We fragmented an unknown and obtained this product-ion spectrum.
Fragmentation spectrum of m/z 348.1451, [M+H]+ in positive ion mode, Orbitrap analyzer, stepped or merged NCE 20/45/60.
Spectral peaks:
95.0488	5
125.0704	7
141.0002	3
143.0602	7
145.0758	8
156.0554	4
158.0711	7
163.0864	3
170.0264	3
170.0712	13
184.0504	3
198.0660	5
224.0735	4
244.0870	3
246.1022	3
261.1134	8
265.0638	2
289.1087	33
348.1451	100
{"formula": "C19H17N5O2", "smiles": "CNC(=O)c1cccc(N2CC(O)=C(c3nc4ccccc4[nH]3)C2=N)c1"}
